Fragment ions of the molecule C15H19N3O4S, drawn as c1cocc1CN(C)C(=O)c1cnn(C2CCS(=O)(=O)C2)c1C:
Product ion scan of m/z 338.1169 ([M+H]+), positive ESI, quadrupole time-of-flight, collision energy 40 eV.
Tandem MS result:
strong (>30%): 81.0336 [C5H5O+] 109.0401 [C5H5N2O+] 227.0487 [C9H11N2O3S+]
medium (5-30%): 119.0158 [C4H7O2S+]
weak (<5%): 221.0337 229.0440
Collision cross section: 179.0
